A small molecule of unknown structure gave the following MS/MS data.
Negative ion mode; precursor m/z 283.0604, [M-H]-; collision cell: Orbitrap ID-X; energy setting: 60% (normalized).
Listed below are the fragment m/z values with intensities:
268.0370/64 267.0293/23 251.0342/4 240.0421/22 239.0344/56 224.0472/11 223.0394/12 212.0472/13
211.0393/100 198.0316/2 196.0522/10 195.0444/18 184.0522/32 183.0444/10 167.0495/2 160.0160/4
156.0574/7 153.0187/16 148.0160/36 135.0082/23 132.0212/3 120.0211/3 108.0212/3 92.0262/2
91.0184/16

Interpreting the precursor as [M-H]- gives M = 283.0604 + 1.0073, i.e. 284.0677 Da.
22 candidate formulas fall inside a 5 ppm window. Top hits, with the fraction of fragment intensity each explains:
C10H13N4O4P +0.8 ppm, 82%
C14H14F2O2S -2.0 ppm, 96%
C9H9FN6O4 +2.6 ppm, 82%
C16H12O5 -2.8 ppm, 100%
C7H14FN4O5P -3.2 ppm, 95%
Given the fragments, C16H12O5 is the most plausible formula (-2.8 ppm; RDBE 11).
Product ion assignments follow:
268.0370 C15H8O5-, loss of a methyl radical (CH3)
267.0293 C15H7O5-, loss of CH4
251.0342 C15H7O4-, loss of methanol (CH4O)
240.0421 C14H8O4-, loss of C2H3O
239.0344 C14H7O4-, loss of C2H4O
224.0472 C14H8O3-, loss of C2H3O2
223.0394 C14H7O3-, loss of C2H4O2
160.0160 C9H4O3-, loss of C7H7O2
91.0184 C6H3O-, loss of C10H8O4
For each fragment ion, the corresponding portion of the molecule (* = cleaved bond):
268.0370 *Oc1cc(-c2coc3cc(O)ccc3c2=O)ccc1O
267.0293 *Oc1cc(-c2coc3cc(O)ccc3c2=O)ccc1O
251.0342 *c1cc(-c2coc3cc(O)ccc3c2=O)ccc1O
160.0160 *c1coc2cc(O)ccc2c1=O
Structure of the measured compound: 3'-Methoxydaidzein, C16H12O5, COc1cc(-c2coc3cc(O)ccc3c2=O)ccc1O.
How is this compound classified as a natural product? Shikimates and Phenylpropanoids; Isoflavonoids
